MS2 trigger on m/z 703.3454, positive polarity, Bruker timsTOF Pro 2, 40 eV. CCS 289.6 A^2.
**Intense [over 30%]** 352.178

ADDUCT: [2M+H]+
FORMULA: C19H21N5O2
